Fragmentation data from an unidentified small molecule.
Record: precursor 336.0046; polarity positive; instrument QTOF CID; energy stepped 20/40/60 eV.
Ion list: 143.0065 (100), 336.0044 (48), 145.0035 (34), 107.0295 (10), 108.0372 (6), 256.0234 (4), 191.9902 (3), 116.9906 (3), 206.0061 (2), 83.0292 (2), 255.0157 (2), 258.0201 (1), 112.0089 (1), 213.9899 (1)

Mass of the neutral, [M+H]+ basis: 336.0046 - 1.0073 = 334.9973 Da
Only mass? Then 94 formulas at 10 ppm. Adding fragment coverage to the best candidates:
C13H6ClF4NO3 +0.3 ppm, 100%
C12H6F4NO4P +0.8 ppm, 100%
C11H8ClF6NS +0.9 ppm, 100%
C9H5ClF3N7S +1.6 ppm, 100%
C11H11ClFN3O2S2 +2.4 ppm, 100%
No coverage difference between C11H11ClFN3O2S2 and C13H6ClF4NO3 was observed; formula = C11H11ClFN3O2S2 (+2.4 ppm, RDBE 7).
Assigned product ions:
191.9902 C4H6N3O2S2+, loss of C7H6ClF
143.0065 C7H5ClF+, loss of C4H7N3O2S2
108.0372 C7H5F+, loss of C4H7ClN3O2S2
107.0295 C7H4F+, loss of C4H8ClN3O2S2
Fragment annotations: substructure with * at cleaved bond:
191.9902 *N(C)c1ncc(S(N)(=O)=O)s1
143.0065 *Cc1c(F)cccc1Cl
108.0372 *Cc1c(*)cccc1F
107.0295 *Cc1c(*)cccc1F
These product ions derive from CN(Cc1c(F)cccc1Cl)c1ncc(S(N)(=O)=O)s1, molecular formula C11H11ClFN3O2S2.
